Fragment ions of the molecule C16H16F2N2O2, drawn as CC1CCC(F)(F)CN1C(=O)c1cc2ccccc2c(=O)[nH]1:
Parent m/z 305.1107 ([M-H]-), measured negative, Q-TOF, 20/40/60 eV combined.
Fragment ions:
115.0425:59 116.0517:25 144.0454:440 265.0965:29 285.1042:999 305.1082:70
